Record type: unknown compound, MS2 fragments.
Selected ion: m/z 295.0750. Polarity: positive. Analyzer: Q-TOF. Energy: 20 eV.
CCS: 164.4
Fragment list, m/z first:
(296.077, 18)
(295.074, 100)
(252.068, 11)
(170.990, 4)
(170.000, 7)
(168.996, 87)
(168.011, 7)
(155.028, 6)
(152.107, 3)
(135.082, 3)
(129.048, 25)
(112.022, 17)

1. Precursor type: [M+H-CH3OH]+
2. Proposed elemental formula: C14H18N2O5S
3. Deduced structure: COC(=O)c1ccc(C(=O)NC2CCCN(C(=O)OC)C2)s1
4. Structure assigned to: methyl 3-[5-(methoxycarbonyl)thiophene-2-amido]piperidine-1-carboxylate
